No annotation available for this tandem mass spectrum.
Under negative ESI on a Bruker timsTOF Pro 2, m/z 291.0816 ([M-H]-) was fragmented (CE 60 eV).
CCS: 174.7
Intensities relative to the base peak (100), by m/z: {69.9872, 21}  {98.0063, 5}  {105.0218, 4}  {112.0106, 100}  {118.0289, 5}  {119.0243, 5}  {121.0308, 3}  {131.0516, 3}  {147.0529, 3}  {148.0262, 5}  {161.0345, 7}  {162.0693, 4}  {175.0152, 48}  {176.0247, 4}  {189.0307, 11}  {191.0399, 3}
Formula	C14H16N2O3S
Smiles	CCOc1cc(C(=O)Nc2nc(C)cs2)ccc1OC
